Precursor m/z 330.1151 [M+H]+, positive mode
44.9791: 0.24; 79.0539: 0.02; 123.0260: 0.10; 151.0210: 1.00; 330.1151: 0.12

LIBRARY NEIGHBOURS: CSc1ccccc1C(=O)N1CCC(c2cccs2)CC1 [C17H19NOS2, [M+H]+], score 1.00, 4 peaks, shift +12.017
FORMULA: C18H19NO3S
FRAGMENTS: 151.0210 C8H7OS+, 123.0260 C7H7S+, 44.9791 CHS+
GROUPS: amide, thioether, benzene ring
SMILES: CCC1(C)Oc2ccc(NC(=O)c3ccccc3SC)cc2O1
INSTRUMENT: Orbitrap ID-X
COLLISION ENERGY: merged NCE 15/20/30/60
